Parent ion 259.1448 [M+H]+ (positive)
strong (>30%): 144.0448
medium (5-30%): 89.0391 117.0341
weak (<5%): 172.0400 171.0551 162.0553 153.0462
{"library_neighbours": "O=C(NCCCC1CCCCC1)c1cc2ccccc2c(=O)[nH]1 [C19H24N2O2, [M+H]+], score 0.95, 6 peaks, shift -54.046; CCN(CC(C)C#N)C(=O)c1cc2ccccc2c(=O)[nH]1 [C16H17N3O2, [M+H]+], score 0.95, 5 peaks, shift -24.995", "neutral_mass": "258.1368", "formula": "C15H18N2O2", "smiles": "CC(C)(C)CNC(=O)c1cc2ccccc2c(=O)[nH]1", "instrument": "Bruker timsTOF Pro 2", "collision_energy": "40 eV", "ccs": "162.3"}
